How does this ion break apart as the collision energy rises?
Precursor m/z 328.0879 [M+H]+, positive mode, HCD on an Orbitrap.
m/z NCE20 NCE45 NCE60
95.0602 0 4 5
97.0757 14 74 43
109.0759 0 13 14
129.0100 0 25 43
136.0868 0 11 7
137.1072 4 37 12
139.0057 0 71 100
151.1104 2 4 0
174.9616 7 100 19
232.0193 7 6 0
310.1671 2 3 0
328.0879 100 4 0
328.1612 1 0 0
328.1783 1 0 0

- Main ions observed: 174.9616 C6H4ClO2S+, 137.1072 C8H13N2+, 136.0868 C7H10N3+, 109.0759 C6H9N2+, 97.0757 C5H9N2+
- Formula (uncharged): C14H18ClN3O2S
- Report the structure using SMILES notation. Cc1cc(C)n(CC(C)NS(=O)(=O)c2ccc(Cl)cc2)n1
- Identify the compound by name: 4-chloro-N-[2-(3,5-dimethyl-1H-pyrazol-1-yl)-1-methylethyl]benzenesulfonamide
